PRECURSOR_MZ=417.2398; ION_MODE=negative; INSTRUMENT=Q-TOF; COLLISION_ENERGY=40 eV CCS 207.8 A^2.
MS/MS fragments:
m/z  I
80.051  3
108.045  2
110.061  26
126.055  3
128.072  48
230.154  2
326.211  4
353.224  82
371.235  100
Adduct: [M+HCOO]-
Formula: C22H32N2O3
Groups: amide, benzene ring
Smiles: CC1(C)CCC(C)(C)c2cc(C(=O)NCC3(C(N)=O)CCOCC3)ccc21
Name: 4-{[(5,5,8,8-tetramethyl-5,6,7,8-tetrahydronaphthalen-2-yl)formamido]methyl}oxane-4-carboxamide
